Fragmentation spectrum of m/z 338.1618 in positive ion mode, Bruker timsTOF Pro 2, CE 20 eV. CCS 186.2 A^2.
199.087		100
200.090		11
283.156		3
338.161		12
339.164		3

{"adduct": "[M+H]+", "neutral_mass": "337.1539", "formula": "C18H19N5O2", "fragments": "199.087 C12H11N2O+", "smiles": "Cc1cc(C)n(-c2ccc(C(=O)NCc3nnc(C4CC4)o3)cc2)n1"}
